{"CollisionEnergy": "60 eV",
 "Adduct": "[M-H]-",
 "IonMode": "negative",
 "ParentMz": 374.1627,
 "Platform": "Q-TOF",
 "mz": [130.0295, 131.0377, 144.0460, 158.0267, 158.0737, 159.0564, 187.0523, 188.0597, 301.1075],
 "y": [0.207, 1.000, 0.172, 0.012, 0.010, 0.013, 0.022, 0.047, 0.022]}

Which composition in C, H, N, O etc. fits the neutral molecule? C21H21N5O2. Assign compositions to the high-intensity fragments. 144.0460 C9H6NO-; 130.0295 C8H4NO-. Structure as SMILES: COc1ccc2cc(C(=O)N(C)C(C)c3ccc(-n4cncn4)cc3)[nH]c2c1.
